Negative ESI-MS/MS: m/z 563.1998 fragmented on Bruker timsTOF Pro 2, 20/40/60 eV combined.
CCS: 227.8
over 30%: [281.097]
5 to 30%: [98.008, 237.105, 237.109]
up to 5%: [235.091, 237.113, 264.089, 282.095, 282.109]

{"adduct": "[2M-H]-", "formula": "C13H18N2O3S", "fragments": "98.008 C4H4NS-", "smiles": "Cc1csc(CNC(=O)C2CCCC(C(=O)O)C2)n1"}
